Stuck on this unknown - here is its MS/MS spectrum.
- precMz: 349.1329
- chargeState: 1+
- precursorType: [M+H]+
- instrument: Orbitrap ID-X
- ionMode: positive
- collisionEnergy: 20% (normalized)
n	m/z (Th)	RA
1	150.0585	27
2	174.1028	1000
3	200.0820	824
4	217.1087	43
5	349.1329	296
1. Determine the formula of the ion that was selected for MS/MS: C16H21N4O3S+
2. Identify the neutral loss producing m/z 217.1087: C5H8O2S
3. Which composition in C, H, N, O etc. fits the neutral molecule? C16H20N4O3S
4. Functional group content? sulfone, urea, benzene ring, pyrazole
5. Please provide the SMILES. Cc1cc(NC(=O)NC2(C)CCS(=O)(=O)C2)nn1-c1ccccc1
